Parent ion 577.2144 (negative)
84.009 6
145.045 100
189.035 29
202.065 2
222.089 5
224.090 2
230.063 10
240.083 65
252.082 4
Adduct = [2M-H]-
Formula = C16H16FNO3
Fragments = 240.083 C15H11FNO-, 145.045 C10H6F-, 84.009 C3H2NO2-
Rdbe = 9
Smiles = O=C(c1ccc(F)c2ccccc12)N1CC(O)CC1CO
Instrument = Bruker timsTOF Pro 2
Collision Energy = 60 eV
Ccs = 229.8
